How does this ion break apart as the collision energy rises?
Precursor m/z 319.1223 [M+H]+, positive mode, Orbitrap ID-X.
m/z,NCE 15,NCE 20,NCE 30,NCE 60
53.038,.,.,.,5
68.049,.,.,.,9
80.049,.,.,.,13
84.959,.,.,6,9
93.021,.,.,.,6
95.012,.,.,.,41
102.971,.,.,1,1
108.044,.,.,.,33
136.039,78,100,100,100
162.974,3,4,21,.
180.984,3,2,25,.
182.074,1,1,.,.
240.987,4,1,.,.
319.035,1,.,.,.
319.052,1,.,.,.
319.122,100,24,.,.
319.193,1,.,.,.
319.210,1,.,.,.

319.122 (C15H19N4O2S+) dominates at low energy and 136.039 (C7H6NO2+) at high energy.
Which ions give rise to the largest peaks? 136.039 C7H6NO2+; 108.044 C6H6NO+; 80.049 C5H6N+. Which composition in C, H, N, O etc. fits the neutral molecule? C15H18N4O2S. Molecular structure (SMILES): COc1ccc(C(=O)N2CCN(c3nc(C)cs3)CC2)cn1.
